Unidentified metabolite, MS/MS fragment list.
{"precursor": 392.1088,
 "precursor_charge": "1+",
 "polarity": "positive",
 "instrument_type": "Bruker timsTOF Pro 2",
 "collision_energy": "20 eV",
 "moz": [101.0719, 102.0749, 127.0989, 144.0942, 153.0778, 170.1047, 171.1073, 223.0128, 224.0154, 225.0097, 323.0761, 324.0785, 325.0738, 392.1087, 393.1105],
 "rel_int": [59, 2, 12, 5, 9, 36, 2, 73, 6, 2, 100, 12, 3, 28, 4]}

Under [M+H]+, neutral M equals 392.1088 - 1.0073 = 391.1015 Da.
Allowing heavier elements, C17H22BrN5O fits at +1.9 ppm (RDBE 9).
Which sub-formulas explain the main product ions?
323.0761 C15H20BrN2O+, loss of C2H3N3
223.0128 C11H12Br+, loss of C6H11N5O
170.1047 C6H12N5O+, loss of C11H11Br
153.0778 C6H9N4O+, loss of C11H14BrN
144.0942 C11H12+, loss of C6H11BrN5O
127.0989 C5H11N4+, loss of C12H12BrNO
101.0719 C4H9N2O+, loss of C13H14BrN3
Fragmentation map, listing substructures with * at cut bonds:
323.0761 *CC(C)NC(=O)NC1CCCCc2cc(Br)ccc21
223.0128 *C1CCCCc2cc(Br)ccc21
170.1047 *NC(=O)NC(C)Cn1cncn1
153.0778 *C(=O)NC(C)Cn1cncn1
Name: 1-{2-bromo-6,7,8,9-tetrahydro-5H-benzo[7]annulen-5-yl}-3-[1-(1H-1,2,4-triazol-1-yl)propan-2-yl]urea; Formula: C17H22BrN5O; SMILES: C1CCC(NC(=O)NC(C)Cn2cncn2)c2ccc(Br)cc2C1
